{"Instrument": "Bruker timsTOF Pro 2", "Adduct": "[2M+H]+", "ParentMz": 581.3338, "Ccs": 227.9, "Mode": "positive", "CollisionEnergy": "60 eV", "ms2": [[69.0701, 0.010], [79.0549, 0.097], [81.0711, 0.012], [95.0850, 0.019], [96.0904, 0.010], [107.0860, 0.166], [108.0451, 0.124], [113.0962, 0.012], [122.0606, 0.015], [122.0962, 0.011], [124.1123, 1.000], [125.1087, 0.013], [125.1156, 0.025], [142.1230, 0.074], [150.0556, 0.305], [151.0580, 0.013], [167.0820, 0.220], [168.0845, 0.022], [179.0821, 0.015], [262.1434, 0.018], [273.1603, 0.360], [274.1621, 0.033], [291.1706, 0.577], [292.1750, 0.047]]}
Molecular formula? C16H22N2O3
Structural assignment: O=C(CCc1ccc(=O)[nH]c1)N1CCC(O)C12CCCC2
